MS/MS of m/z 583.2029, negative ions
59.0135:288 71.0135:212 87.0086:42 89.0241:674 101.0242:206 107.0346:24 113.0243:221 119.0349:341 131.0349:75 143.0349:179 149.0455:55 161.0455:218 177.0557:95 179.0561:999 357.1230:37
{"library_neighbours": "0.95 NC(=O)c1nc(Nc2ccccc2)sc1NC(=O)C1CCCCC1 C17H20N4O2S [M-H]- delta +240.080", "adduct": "[M+HCOO]-", "formula": "C26H34O12", "fragments": "179.0561 C6H11O6-, 161.0455 C6H9O5-, 119.0349 C4H7O4-, 113.0243 C5H5O3-, 101.0242 C4H5O3-, 89.0241 C3H5O3-, 71.0135 C3H3O2-, 59.0135 C2H3O2-", "diagnostic_ions": "113.0243 = hexuronic-acid or hexose ring fragment, 59.0135 = acetate or sugar cross-ring ion", "class": "Organic oxygen compounds > Organooxygen compounds > Carbohydrates and carbohydrate conjugates", "smiles": "c1c(C=CCO)ccc(OC(CO)C(OC2OC(CO)C(O)C(O)C2O)c2ccc(OC)c(O)c2)c1OC", "instrument": "Orbitrap ID-X", "collision_energy": "NCE 20%"}
